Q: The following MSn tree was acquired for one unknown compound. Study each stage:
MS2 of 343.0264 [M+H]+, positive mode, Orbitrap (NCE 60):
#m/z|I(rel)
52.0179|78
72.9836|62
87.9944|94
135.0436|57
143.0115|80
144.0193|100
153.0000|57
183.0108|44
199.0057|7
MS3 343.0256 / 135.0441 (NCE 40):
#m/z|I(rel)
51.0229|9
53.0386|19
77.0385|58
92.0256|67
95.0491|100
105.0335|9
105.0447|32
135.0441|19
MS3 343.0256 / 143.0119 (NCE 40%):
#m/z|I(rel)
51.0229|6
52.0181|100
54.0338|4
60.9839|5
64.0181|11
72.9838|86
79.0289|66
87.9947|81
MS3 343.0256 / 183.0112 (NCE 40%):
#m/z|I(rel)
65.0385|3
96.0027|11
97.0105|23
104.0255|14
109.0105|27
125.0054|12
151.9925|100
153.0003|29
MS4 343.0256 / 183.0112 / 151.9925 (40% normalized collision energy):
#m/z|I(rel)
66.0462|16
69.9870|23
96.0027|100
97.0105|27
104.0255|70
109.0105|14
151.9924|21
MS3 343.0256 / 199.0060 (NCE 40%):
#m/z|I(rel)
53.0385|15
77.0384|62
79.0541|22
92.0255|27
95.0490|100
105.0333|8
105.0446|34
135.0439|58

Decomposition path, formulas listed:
C12H12ClN4O4S+, minus C4H5ClN4O2S gives C8H7O2+
C12H12ClN4O4S+, minus C8H8O4S gives C4H4ClN4+
C12H12ClN4O4S+, minus C4H5ClN4O gives C8H7O3S+, minus CH3O gives C7H4O2S+
C12H12ClN4O4S+, minus C4H5ClN4 gives C8H7O4S+
1. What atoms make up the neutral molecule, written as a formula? C12H11ClN4O4S
2. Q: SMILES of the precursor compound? COC(=O)c1ccccc1S(=O)(=O)NNc1ccc(Cl)nn1
